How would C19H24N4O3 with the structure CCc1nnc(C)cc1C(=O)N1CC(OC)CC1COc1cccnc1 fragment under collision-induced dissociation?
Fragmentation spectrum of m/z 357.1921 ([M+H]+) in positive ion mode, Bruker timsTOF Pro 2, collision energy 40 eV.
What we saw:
W below 5%: 162.103,190.098,230.130
M 5-30%: 93.071,77.039,149.071,91.055
S above 30% of base peak: 262.156
